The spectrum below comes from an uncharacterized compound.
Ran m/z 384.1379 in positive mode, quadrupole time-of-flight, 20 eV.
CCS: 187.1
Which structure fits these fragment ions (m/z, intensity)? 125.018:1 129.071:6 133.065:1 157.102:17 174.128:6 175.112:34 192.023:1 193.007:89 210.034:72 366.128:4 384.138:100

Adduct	[M+H]+
Formula	C20H21N3O3S
Smiles	c12ccccc1C(CC)(CNC(=O)c1cnc3scc(C)n3c1=O)OCC2
